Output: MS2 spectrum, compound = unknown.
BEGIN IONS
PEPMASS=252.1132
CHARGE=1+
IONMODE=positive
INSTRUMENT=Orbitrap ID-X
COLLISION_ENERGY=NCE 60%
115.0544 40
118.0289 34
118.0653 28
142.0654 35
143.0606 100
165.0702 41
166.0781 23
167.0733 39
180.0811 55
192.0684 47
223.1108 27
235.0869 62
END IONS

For [M+H]+ the neutral molecule weighs 252.1132 - 1.0073 = 251.1059.
Candidate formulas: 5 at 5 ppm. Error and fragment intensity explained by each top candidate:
C15H13N3O +0.2 ppm, 100%
C7H14F5N3O +0.9 ppm, 20%
C7H15ClFN7 -0.9 ppm, 50%
C12H14FN3O2 -4.3 ppm, 57%
Of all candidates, C15H13N3O explains the product ions best (+0.2 ppm, RDBE 11).
Key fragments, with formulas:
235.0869 C15H11N2O+, loss of ammonia (H3N)
223.1108 C14H13N3+, loss of CHO
192.0684 C13H8N2+, loss of C2H6NO
Annotation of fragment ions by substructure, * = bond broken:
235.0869 *c1nc(-c2ccc(C)cc2)cc(-c2ccco2)n1
Formula C15H13N3O - structure Cc1ccc(-c2cc(-c3ccco3)nc(N)n2)cc1.
